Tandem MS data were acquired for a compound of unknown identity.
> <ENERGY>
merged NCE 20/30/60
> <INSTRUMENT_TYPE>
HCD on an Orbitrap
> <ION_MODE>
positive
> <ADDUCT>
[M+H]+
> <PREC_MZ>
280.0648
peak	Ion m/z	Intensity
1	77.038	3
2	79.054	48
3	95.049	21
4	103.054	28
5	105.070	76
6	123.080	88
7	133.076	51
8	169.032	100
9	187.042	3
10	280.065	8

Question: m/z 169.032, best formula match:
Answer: C8H9O2S+
Question: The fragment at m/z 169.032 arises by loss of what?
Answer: C5H5NO2
Question: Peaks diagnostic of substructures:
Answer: 77.038 = phenyl
Question: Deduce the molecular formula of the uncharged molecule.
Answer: C13H13NO4S
Question: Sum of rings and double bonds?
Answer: 8
Question: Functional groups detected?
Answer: amide, sulfonamide, benzene ring, furan
Question: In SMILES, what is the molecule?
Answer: Cc1ccc(S(=O)(=O)NC(=O)c2ccco2)cc1C
